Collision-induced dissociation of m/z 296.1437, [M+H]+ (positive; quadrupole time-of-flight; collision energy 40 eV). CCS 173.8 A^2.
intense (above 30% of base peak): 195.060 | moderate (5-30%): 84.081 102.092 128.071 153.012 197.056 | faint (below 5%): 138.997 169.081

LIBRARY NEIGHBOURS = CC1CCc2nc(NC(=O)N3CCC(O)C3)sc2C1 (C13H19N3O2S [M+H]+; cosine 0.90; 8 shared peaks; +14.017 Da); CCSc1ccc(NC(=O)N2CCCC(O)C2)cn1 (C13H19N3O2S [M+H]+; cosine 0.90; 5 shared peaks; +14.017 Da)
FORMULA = C14H21N3O2S
DIAGNOSTIC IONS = 84.081 = tetrahydropyridinium (piperidine type)
NAME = 4-hydroxy-N-(6-methyl-4,5,6,7-tetrahydro-1,3-benzothiazol-2-yl)piperidine-1-carboxamide
SMILES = c12sc(NC(=O)N3CCC(O)CC3)nc1CCC(C)C2
